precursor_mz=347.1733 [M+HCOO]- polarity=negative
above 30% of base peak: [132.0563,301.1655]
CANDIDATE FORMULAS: C9H22N10S (+0.4 ppm), C8H24ClFN8O (+1.8 ppm), C16H22N4O2 (+2.7 ppm), C13H26ClF3N2 (+4.8 ppm), C11H20F2N8 (-9.3 ppm); 16 CHNOPSFCl formulas within 10 ppm
FORMULA: C16H22N4O2
FRAGMENTS: 301.1655 C16H21N4O2-; 132.0563 C7H6N3-
NAME: rac-1-{2-[(1R,2R)-2-hydroxycyclohexyl]ethyl}-3-{imidazo[1,2-a]pyridin-6-yl}urea
SMILES: O=C(NCCC1CCCCC1O)Nc1ccc2nccn2c1
INSTRUMENT: Bruker timsTOF Pro 2
COLLISION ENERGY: 20 eV
CCS: 259.1
